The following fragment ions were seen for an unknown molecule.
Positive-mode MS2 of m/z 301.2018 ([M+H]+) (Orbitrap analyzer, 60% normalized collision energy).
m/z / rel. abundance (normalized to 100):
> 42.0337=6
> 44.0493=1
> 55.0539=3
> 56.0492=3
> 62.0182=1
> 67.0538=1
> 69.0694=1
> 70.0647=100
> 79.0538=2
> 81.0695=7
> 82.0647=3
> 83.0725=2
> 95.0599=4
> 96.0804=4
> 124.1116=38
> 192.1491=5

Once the [M+H]+ adduct is accounted for, M = 301.2018 - 1.0073 = 300.1945 Da.
6 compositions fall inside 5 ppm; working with C17H24N4O (-1.6 ppm; RDBE 8).
Interpretation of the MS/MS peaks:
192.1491 C11H18N3+, loss of C6H7NO
124.1116 C8H14N+, loss of C9H11N3O
96.0804 C6H10N+, loss of C11H15N3O
95.0599 C5H7N2+, loss of C12H18N2O
81.0695 C6H9+, loss of C11H16N4O
70.0647 C4H8N+, loss of C13H17N3O
42.0337 C2H4N+, loss of C15H21N3O
Observed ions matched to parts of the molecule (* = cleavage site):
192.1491 *CC1CCCN(CCn2cccn2)C1
124.1116 *CCN1CCCC(C*)C1
95.0599 *CCn1cccn1
Result: 2-methyl-6-({1-[2-(1H-pyrazol-1-yl)ethyl]piperidin-3-yl}methoxy)pyridine | C17H24N4O | Cc1cccc(OCC2CCCN(CCn3cccn3)C2)n1
